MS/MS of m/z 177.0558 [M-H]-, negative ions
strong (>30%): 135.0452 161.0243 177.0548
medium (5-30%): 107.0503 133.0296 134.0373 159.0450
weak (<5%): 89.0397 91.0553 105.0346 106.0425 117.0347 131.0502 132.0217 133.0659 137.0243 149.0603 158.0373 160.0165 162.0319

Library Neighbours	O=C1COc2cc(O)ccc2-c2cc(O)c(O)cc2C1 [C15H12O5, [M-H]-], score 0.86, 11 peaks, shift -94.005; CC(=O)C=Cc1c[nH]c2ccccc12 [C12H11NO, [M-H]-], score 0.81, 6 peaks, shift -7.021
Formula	C10H10O3
Np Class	Shikimates and Phenylpropanoids > Phenylpropanoids (C6-C3)
Smiles	CC(=O)C=Cc1ccc(O)c(O)c1
Name	Osmundacetone
Main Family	Hymenochaetaceae
Instrument	Orbitrap ID-X, MSn scans merged into one pseudo-MS2
Collision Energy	stepped or merged NCE 20/40/45/60
